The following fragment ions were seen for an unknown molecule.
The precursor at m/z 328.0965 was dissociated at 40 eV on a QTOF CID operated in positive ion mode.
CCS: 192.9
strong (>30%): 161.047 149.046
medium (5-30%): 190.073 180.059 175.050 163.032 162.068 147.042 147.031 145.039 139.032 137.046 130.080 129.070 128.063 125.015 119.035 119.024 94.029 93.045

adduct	[M+H]+
formula	C16H14ClN5O
groups	amide, benzene ring, pyridine, aryl chloride
smiles	O=C(NC1CC(c2ccc(Cl)cc2)C1)c1cnc2[nH]nnc2c1
